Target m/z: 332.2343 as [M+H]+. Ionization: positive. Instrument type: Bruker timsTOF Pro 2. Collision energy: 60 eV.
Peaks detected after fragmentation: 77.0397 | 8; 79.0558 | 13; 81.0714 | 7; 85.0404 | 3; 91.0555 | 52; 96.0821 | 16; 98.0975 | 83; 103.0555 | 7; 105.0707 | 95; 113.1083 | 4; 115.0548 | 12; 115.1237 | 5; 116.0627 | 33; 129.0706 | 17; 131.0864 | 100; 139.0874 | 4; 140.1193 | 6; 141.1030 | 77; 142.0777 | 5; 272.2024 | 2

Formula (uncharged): C19H29N3O2. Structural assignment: Cc1ccc(CCCCC(=O)N2CCCCC2CNC(N)=O)cc1.
